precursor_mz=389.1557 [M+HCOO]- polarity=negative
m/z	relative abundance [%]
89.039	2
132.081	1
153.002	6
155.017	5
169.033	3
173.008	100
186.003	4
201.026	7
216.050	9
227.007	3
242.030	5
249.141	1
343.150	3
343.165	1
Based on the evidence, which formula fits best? C16H25FN2O3S
Fragmentation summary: 343.150 C16H24FN2O3S-, 242.030 C10H9FNO3S-, 216.050 C9H11FNO2S-, 173.008 C7H6FO2S-, 155.017 C7H7O2S-, 153.002 C7H5O2S-
Which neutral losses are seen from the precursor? CH2O2 (formic acid from the adduct) to 343.150
Unsaturation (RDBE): 5
Proposed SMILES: CCC(C)(CC)NC(=O)NC(C)c1ccc(S(C)(=O)=O)c(F)c1
MS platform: Bruker timsTOF Pro 2
Collision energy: 40 eV
Collision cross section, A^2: 192.8
